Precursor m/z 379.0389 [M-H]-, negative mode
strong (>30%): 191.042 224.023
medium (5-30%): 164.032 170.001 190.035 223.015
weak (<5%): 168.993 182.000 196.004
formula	C17H14F2N2O2S2
fragments	223.015 C10H5F2N2S-
rdbe	11
smiles	O=S(=O)(Cc1ccccc1)Nc1ncc(Cc2ccc(F)c(F)c2)s1
instrument	Bruker timsTOF Pro 2
collision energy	40 eV
ccs	183.7
